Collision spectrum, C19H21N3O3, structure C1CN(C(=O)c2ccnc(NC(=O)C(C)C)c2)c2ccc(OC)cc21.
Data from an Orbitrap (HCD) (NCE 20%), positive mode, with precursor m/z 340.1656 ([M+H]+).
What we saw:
**Major** 340.1651 [C19H22N3O3+]
**Moderate** 270.1235 [C15H16N3O2+],322.1552 [C19H20N3O2+],177.1019,225.1023 [C14H13N2O+],253.0969 [C15H13N2O2+]
**Minor** 153.0340,138.1020,171.0916,205.0973 [C11H13N2O2+]
